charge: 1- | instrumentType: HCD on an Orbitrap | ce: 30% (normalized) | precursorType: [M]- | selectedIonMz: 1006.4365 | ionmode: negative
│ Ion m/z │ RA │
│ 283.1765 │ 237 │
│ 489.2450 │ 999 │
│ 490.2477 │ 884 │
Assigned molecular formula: C43H66N12O12S2
Formula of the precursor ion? C43H66N12O12S2-
Rings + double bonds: 17
NPClassifier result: Amino acids and Peptides / Oligopeptides
Identified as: oxystin
Structure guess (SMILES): CCC(C)C1NC(=O)C(Cc2ccc(O)cc2)NC(=O)C(N)CSSCC(C(=O)N2CCCC2C(=O)NC(CC(C)C)C(=O)NCC(N)=O)NC(=O)C(CC(N)=O)NC(=O)C(CCC(N)=O)NC1=O
Known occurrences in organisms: Oxystelma esculentum
